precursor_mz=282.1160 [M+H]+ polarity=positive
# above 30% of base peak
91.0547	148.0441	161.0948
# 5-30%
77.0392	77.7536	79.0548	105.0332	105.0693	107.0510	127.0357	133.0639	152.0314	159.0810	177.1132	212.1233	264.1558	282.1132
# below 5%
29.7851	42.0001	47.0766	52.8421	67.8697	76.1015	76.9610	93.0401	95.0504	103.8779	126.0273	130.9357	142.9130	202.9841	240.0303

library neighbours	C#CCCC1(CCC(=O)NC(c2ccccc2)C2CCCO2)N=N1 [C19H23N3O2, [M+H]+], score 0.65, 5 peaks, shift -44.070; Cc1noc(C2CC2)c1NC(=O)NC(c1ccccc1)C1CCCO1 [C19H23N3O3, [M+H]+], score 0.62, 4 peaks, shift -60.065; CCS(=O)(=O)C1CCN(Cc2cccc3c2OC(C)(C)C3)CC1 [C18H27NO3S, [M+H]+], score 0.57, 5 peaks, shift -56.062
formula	C14H19NO3S
fragments	161.0948 C11H13O+; 159.0810 C11H11O+; 91.0547 C7H7+; 79.0548 C6H7+; 77.0392 C6H5+
groups	sulfonamide, benzene ring
smiles	CC(NS(=O)(=O)C1CC1)C1Oc2ccccc2C1C
instrument	Bruker timsTOF Pro 2
collision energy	20/40/60 eV combined
ccs	168.7
